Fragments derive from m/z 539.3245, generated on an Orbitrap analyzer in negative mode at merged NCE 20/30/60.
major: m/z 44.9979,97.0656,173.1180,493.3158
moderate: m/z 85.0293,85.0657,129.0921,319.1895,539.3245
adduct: [M+HCOO]-
fragments: 493.3158 C28H45O7-; 173.1180 C9H17O3-; 97.0656 C6H9O-
formula: C28H46O7
rdbe: 6
groups: ketone; alcohol; steroid-type tetracycle
smiles: OC(C)(C(O)CC(C)C(C)(C)O)C1CCC2(O)C3=CC(=O)C4CC(O)C(O)CC4(C)C3CCC12C
name: Makisteron-A
reported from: Taxus cuspidata, Rhaponticum carthamoides, Tinospora hainanensis, Tinospora cordifolia and 9 more
